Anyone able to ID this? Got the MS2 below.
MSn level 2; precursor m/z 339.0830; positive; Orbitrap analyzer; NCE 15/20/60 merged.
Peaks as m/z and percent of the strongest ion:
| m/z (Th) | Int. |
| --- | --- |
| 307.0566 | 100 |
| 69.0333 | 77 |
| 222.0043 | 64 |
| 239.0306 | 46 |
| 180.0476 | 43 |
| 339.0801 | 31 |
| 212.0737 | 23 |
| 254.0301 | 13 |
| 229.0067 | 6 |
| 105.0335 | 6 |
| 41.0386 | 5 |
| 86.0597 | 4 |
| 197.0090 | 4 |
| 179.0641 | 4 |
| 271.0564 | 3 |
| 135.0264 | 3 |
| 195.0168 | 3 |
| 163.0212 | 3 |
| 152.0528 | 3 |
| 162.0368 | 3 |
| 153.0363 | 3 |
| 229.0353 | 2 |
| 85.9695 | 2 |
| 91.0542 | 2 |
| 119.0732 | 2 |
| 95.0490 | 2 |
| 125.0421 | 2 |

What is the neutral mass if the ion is [M+H]+? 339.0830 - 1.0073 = 338.0757 Da.
The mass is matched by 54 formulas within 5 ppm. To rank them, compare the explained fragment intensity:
C9H19N6O2PS2 +2.6 ppm, 100%
C15H18N2O3S2 -0.5 ppm, 99%
C7H11F5N6O4 -1.4 ppm, 84%
Parsimony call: C15H18N2O3S2 (-0.5 ppm, RDBE 8) beats C9H19N6O2PS2, which covers the fragments equally but needs more heteroatom kinds.
Peak-by-peak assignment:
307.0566 C14H15N2O2S2+, loss of methanol (CH4O)
254.0301 C11H12NO2S2+, loss of C4H7NO
239.0306 C10H11N2OS2+, loss of C5H8O2
222.0043 C10H8NOS2+, loss of C5H11NO2
212.0737 C10H14NO2S+, loss of C5H5NOS
180.0476 C9H10NOS+, loss of C6H9NO2S
86.0597 C4H8NO+, loss of C11H11NO2S2
69.0333 C4H5O+, loss of C11H14N2O2S2
41.0386 C3H5+, loss of C12H14N2O3S2
Portions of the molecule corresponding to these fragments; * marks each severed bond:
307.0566 *C(=O)c1c(NC(=S)NC(=O)C2CC2)sc2c1CCCC2
254.0301 *C(=S)Nc1sc2c(c1C(=O)OC)CCCC2
222.0043 *C(=O)c1c(NC(*)=S)sc2c1CCCC2
212.0737 *Nc1sc2c(c1C(=O)OC)CCCC2
The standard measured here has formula C15H18N2O3S2 and structure COC(=O)c1c(NC(=S)NC(=O)C2CC2)sc2c1CCCC2.
